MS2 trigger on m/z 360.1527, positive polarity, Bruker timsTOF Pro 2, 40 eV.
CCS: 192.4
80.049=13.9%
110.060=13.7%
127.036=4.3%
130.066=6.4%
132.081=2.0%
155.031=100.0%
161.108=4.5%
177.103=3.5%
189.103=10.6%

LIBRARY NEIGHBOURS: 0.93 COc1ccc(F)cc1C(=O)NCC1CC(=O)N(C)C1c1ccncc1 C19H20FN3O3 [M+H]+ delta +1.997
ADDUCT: [M+H]+
CANDIDATE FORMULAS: C19H19F2N3O2 (+2.5 ppm), C24H22ClN (+3.7 ppm), C15H28Cl2FNO3 (+6.7 ppm), C11H27Cl2N7S (+7.9 ppm); 72 CHNOPSFCl formulas within 10 ppm
FORMULA: C19H19F2N3O2
SMILES: Cc1cc(C(=O)NCC2CC(=O)N(C)C2c2ccncc2)c(F)cc1F
